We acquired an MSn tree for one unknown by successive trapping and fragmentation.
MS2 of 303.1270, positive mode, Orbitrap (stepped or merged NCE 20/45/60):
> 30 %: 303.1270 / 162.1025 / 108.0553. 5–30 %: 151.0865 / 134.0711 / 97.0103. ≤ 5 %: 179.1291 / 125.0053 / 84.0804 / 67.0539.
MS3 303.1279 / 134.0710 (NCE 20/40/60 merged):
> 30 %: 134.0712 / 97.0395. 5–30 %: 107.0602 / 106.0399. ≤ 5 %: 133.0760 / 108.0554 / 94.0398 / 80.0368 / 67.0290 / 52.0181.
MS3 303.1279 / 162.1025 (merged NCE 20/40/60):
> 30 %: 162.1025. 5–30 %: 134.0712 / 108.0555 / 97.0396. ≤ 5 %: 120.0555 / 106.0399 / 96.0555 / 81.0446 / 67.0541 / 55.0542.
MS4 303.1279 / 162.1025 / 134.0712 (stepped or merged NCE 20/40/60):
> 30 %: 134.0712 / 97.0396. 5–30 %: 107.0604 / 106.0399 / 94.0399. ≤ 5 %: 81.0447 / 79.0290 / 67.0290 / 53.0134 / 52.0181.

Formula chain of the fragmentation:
C15H19N4OS+, minus C8H11NOS gives C7H8N3+
C15H19N4OS+, minus C6H7NOS gives C9H12N3+, minus C2H4 gives C7H8N3+
{"adduct": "[M+H]+", "formula": "C15H18N4OS", "smiles": "O=C(Cc1ccsc1)NCC1CCCN1c1ncccn1"}
